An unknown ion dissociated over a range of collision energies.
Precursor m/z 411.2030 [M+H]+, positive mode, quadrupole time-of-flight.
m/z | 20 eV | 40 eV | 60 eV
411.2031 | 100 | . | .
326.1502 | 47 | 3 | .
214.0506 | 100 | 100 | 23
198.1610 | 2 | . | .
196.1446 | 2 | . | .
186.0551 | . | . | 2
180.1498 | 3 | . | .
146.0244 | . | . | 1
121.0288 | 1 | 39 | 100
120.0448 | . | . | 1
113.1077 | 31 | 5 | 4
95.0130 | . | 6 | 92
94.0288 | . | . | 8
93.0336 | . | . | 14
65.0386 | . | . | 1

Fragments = 326.1502 C18H20N3O3+, 214.0506 C12H8NO3+, 113.1077 C6H13N2+, 95.0130 C5H3O2+, 93.0336 C6H5O+
Formula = C22H26N4O4
Smiles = CC(C(=O)NC1CC1)N1CCN(C(=O)c2ccc(NC(=O)c3ccco3)cc2)CC1
